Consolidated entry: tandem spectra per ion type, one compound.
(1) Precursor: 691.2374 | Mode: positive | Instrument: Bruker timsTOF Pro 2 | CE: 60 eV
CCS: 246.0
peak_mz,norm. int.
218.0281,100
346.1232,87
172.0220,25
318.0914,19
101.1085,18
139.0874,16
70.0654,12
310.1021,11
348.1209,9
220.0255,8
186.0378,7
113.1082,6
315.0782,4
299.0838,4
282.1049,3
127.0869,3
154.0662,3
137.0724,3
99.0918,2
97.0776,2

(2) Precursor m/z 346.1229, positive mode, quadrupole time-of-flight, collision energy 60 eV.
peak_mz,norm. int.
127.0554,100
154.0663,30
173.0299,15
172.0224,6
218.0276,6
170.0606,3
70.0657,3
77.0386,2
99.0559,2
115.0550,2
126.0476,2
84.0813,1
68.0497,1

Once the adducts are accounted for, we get 345.1151 from 691.2374 as [2M+H]+, 345.1156 from 346.1229 as [M+H]+.
Question: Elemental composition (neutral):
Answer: C17H19N3O3S
Question: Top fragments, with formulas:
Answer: from the [M+H]+ precursor, 218.0276 C11H8NO2S+, 173.0299 C10H7NS+, 172.0224 C10H6NS+, 154.0663 C11H8N+, 127.0554 C10H7+
Question: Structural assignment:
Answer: CNC1CCN(C(=O)CN2c3cccc4cccc(c34)S2(=O)=O)C1
